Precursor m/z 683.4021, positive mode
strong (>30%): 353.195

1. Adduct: [2M+Na]+
2. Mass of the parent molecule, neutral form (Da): 330.2056
3. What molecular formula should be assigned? C18H26N4O2
4. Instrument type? Bruker timsTOF Pro 2
5. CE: 20 eV
6. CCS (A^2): 252.9
